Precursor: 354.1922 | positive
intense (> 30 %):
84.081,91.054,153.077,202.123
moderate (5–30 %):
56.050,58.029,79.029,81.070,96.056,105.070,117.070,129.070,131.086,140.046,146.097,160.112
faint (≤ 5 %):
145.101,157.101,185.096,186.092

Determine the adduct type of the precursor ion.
[M+H]+
Determine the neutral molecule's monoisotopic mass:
353.1852
Which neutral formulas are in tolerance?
C15H28FNO7 (-0.2 ppm), C19H23N5O2 (-0.7 ppm), C10H25FN9O2P (-1.0 ppm), C16H32FNO2S2 (-2.6 ppm), C16H29F2NO3S (+3.7 ppm); 17 CHNOPSFCl formulas within 5 ppm
Identify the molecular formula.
C19H23N5O2
Structurally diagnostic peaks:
91.054 = benzyl/tropylium
Deduced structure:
CC1(Cc2ccccc2)CCCN1C(=O)Nc1ccc(C(=O)NC)nn1
Instrument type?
Orbitrap ID-X
Collision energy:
NCE 60
